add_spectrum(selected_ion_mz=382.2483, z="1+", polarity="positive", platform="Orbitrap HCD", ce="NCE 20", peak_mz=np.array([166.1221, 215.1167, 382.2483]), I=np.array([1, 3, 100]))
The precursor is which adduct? [M+H]+. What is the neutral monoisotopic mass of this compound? 381.2416. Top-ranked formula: C23H31N3O2. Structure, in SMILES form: CC1(C2CC2)CCN(C(=O)C(=O)Nc2ccc(N3CC4CCC3C4)cc2)CC1.
